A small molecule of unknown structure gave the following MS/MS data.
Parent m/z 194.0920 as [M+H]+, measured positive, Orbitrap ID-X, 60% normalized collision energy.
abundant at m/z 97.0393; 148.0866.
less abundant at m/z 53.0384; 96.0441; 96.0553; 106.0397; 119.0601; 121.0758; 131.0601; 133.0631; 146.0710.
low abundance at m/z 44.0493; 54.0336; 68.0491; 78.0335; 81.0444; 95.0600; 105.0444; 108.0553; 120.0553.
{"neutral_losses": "CH2O2 (formic acid (or H2O + CO)) to 148.0866, C4H8O2 (C4H8O2) to 106.0397", "formula": "C9H11N3O2", "smiles": "O=C(O)C1CCCN1c1ncccn1"}
